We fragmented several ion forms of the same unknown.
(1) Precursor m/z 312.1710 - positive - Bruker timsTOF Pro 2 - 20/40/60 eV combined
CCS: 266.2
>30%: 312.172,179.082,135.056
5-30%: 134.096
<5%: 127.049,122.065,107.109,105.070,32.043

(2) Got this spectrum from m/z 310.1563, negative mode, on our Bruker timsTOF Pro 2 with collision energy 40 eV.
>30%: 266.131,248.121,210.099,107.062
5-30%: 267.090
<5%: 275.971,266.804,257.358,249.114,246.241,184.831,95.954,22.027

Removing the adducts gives 311.1637 from 312.1710 as [M+H]+; 311.1636 from 310.1563 as [M-H]-.
- What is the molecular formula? C18H21N3O2
- Write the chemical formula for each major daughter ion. from the [M+H]+ precursor, 179.082 C9H11N2O2+, 135.056 C7H7N2O+, 134.096 C9H12N+
- Enter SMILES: CC1Cc2c(C(=O)N3CCc4ccccc4C3)n[nH]c2C(C)O1
